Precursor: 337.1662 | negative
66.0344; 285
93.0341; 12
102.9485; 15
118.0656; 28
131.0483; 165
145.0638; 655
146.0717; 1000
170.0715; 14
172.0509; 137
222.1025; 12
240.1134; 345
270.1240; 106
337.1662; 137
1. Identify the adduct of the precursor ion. [M-H]-
2. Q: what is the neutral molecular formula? C19H22N4O2
3. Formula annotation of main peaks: 270.1240 C15H16N3O2-, 240.1134 C14H14N3O-, 172.0509 C9H6N3O-, 146.0717 C8H8N3-, 145.0638 C8H7N3-, 131.0483 C7H5N3-, 66.0344 C4H4N-
4. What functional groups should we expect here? amide; benzene ring; imidazole
5. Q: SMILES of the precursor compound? Cc1nc2ccc(NC(=O)CC3(n4cccc4)CCOCC3)cc2[nH]1
6. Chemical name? N-(2-methyl-1H-benzimidazol-6-yl)-2-[4-(1H-pyrrol-1-yl)tetrahydro-2H-pyran-4-yl]acetamide
7. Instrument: Orbitrap ID-X
8. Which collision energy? NCE 60
